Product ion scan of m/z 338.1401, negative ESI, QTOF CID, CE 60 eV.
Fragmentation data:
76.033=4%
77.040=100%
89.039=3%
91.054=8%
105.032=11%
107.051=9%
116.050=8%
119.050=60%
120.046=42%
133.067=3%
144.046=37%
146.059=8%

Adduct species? [M-H]-. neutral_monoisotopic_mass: 339.1471. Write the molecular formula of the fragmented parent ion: C20H20NO4-. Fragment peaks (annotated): 144.046 C9H6NO-; 120.046 C7H6NO-; 119.050 C8H7O-; 116.050 C8H6N-; 107.051 C7H7O-; 91.054 C7H7-; 77.040 C6H5-; 76.033 C6H4-. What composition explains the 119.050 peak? C8H7O-. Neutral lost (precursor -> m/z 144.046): C11H14O3. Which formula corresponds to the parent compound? C20H21NO4. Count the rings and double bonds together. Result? 11. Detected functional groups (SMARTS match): carboxylic acid, amide, benzene ring, pyrrolidine. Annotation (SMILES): O=C(O)c1ccc(C(=O)N2CCC(COCc3ccccc3)C2)cc1. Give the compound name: 4-{3-[(benzyloxy)methyl]pyrrolidine-1-carbonyl}benzoic acid.
